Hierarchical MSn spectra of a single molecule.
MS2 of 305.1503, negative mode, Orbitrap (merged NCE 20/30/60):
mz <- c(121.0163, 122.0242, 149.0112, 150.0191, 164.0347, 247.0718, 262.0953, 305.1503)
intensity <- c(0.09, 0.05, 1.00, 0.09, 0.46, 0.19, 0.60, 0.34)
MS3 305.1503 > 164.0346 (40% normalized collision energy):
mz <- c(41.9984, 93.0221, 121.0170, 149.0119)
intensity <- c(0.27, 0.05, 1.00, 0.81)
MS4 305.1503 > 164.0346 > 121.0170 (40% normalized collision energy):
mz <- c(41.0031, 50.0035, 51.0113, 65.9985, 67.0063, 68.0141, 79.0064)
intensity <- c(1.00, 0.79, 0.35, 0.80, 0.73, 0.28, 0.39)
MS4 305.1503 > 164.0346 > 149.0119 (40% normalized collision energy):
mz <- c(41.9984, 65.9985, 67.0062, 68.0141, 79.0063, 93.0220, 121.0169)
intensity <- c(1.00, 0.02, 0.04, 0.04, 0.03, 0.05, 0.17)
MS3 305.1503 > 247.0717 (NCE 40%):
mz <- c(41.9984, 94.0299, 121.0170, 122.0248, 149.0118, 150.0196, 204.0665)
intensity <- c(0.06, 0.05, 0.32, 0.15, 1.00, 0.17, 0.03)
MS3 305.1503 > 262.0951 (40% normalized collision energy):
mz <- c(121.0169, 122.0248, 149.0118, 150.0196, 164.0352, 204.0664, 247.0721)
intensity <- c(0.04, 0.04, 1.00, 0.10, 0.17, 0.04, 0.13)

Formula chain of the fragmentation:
C16H21N2O4- -(C8H15NO)-> C8H6NO3- -(C2H3O)-> C6H3NO2-
C16H21N2O4- -(C8H15NO)-> C8H6NO3- -(CH3)-> C7H3NO3-
C16H21N2O4- -(C4H10)-> C12H11N2O4-
C16H21N2O4- -(C3H7)-> C13H14N2O4-
- Precursor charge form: [M-H]-
- Which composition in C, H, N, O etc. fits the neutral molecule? C16H22N2O4
- Please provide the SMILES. COc1cc(NC(=O)C2CCCC(=O)N2)ccc1OC(C)C
